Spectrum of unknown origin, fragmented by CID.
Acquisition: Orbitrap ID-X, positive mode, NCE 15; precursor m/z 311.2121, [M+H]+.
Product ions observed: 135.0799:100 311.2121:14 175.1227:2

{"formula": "C20H26N2O", "smiles": "COc1ccc(CN2CCN(c3ccccc3C)CC2)cc1C"}
